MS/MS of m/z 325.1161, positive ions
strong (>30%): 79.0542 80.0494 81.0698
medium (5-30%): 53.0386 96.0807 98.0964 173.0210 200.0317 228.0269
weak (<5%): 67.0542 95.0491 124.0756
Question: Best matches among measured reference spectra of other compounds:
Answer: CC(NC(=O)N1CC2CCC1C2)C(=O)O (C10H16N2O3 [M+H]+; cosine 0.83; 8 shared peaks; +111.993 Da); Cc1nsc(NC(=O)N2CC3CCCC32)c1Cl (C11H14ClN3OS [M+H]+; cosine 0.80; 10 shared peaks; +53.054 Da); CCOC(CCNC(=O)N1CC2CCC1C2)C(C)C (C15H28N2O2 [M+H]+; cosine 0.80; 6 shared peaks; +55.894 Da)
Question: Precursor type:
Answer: [M+H]+
Question: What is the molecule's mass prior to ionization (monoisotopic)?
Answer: 324.1086
Question: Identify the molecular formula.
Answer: C16H15F3N2O2
Question: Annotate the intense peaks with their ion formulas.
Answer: 228.0269 C10H5F3NO2+, 200.0317 C9H5F3NO+, 98.0964 C6H12N+, 96.0807 C6H10N+, 81.0698 C6H9+, 80.0494 C5H6N+, 79.0542 C6H7+, 53.0386 C4H5+
Question: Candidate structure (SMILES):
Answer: O=C(c1cc2ccc(OC(F)(F)F)cc2[nH]1)N1CC2CCC1C2
Question: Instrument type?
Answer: Orbitrap ID-X
Question: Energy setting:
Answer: NCE 60%
